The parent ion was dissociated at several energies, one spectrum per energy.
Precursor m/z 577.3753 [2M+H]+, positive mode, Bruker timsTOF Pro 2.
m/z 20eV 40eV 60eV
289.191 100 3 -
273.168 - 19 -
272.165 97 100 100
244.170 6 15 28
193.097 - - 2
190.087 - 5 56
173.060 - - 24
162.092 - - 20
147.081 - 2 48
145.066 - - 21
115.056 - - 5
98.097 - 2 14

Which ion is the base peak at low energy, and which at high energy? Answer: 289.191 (C17H25N2O2+) and 272.165 (C17H22NO2+), respectively.
fragments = 289.191 C17H25N2O2+; 272.165 C17H22NO2+; 244.170 C16H22NO+; 190.087 C11H12NO2+; 173.060 C11H9O2+; 162.092 C10H12NO+; 147.081 C10H11O+; 145.066 C10H9O+
formula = C17H24N2O2
smiles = COc1cccc2c1CCC2(N)C(=O)NC1CCCCC1
